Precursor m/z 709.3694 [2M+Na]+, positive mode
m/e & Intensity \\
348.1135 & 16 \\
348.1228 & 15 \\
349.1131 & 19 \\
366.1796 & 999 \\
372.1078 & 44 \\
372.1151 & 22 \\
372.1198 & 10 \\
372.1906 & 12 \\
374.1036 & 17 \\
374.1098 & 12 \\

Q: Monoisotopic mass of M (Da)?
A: 343.1896
Q: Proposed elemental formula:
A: C19H25N3O3
Q: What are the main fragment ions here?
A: 366.1796 C19H25N3NaO3+
Q: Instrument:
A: Bruker timsTOF Pro 2
Q: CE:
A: 20 eV
Q: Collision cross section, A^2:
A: 255.3
